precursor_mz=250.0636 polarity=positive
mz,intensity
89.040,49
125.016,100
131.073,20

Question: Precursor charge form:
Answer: [M+H-H2O]+
Question: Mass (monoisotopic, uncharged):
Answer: 267.0662
Question: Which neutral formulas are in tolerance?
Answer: C6H14ClN7OS (-0.1 ppm), C6H13F4N3O2S (+1.6 ppm), C13H14ClNO3 (+2.5 ppm); 28 CHNOPSFCl formulas within 10 ppm
Question: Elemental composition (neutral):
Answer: C13H14ClNO3
Question: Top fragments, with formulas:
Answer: 131.073 C9H9N+, 125.016 C7H6Cl+, 89.040 C7H5+
Question: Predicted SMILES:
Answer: c1ccc(Cl)cc1CC(=O)NC1CC(C(=O)O)C1
Question: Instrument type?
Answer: Bruker timsTOF Pro 2
Question: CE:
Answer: 60 eV
Question: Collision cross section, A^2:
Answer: 156.9
